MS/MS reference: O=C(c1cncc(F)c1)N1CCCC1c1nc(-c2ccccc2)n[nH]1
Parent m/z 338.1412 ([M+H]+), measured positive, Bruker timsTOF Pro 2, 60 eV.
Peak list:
96.0247   100 C5H3FN+, 104.0499   51, 198.1031   28 C12H12N3+, 124.0198   25 C6H3FNO+, 78.0342   24 C5H4N+, 76.0186   13 C5H2N+, 95.0609   12, 77.0392   11, 183.0795   10, 119.0607   8 C7H7N2+, 196.0874   8 C12H10N3+, 159.0792   7, 146.0717   5 C8H8N3+, 158.0727   5, 92.0505   4, 80.0498   4 C5H6N+
Ion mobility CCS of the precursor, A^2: 181.9
